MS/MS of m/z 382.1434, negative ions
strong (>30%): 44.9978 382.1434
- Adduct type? [M+Cl]-
- Best-fit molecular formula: C20H21N5O
- MS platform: Orbitrap ID-X
- Collision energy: merged NCE 15/20/60
